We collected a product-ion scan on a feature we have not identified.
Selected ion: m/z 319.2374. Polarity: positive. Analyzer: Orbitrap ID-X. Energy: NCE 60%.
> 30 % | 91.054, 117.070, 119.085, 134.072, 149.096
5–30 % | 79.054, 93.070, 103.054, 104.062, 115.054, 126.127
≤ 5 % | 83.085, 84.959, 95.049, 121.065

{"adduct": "[M+H]+", "formula": "C19H30N2O2", "groups": "amide, methoxy, primary amine, benzene ring", "smiles": "COc1ccc(C)cc1C(C)NC(=O)C(N)CC1CCCCC1"}
